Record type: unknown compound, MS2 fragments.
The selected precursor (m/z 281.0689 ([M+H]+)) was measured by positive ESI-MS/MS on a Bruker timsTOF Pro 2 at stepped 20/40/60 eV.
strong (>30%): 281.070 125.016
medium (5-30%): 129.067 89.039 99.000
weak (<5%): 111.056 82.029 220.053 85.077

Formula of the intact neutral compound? C13H13ClN2O3. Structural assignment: O=C1NCC2(CN(C(=O)Cc3ccc(Cl)cc3)C2)O1.
